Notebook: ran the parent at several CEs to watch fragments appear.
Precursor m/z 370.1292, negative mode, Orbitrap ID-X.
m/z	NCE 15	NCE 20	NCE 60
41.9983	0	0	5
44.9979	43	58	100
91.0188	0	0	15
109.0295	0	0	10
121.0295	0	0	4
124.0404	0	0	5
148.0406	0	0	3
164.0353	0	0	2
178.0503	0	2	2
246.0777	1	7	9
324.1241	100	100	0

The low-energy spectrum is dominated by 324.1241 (C19H18NO4-), the high-energy spectrum by 44.9979 (CHO2-).
Question: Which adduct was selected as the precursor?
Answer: [M+HCOO]-
Question: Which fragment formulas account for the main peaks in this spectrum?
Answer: 324.1241 C19H18NO4-, 109.0295 C6H5O2-, 91.0188 C6H3O-, 44.9979 CHO2-
Question: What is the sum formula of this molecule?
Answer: C19H19NO4
Question: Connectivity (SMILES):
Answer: O=C(NCC(O)(c1ccccc1)C1CC1)c1ccc2c(c1)OCO2
